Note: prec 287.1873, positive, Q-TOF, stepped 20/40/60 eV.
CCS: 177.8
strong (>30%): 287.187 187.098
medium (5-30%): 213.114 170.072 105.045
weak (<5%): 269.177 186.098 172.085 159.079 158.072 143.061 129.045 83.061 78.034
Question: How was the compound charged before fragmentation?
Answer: [M+H]+
Question: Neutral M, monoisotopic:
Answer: 286.1794
Question: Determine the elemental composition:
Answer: C16H22N4O
Question: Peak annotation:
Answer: 213.114 C12H13N4+, 187.098 C10H11N4+, 170.072 C10H8N3+
Question: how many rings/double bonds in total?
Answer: 8
Question: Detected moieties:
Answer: alcohol; pyridine; pyrimidine
Question: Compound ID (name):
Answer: 4-methyl-2-{[6-methyl-2-(pyridin-4-yl)pyrimidin-4-yl]amino}pentan-1-ol
Question: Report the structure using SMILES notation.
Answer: Cc1cc(NC(CO)CC(C)C)nc(-c2ccncc2)n1
